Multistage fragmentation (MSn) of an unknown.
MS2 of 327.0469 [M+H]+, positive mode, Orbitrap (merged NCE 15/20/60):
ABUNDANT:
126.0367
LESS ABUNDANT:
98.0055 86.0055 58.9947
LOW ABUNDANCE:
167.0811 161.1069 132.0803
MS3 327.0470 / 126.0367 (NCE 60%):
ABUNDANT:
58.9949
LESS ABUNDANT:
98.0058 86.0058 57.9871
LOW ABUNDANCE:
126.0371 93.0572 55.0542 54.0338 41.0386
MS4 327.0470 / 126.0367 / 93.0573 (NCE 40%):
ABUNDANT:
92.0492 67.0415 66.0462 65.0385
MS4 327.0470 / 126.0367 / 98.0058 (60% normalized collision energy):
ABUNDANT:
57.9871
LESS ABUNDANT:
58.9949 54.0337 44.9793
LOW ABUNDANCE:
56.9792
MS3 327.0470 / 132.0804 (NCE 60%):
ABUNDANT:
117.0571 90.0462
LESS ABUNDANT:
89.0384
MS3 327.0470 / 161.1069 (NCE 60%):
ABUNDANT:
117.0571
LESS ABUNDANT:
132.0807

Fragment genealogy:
C13H15N2O4S2+, minus C7H7NO4S gives C6H8NS+, minus HS gives C6H7N+
C13H15N2O4S2+, minus C7H7NO4S gives C6H8NS+, minus C2H4 gives C4H4NS+
{"formula": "C13H14N2O4S2", "smiles": "CC(C)(NS(=O)(=O)c1cccc(C(=O)O)c1)c1nccs1"}
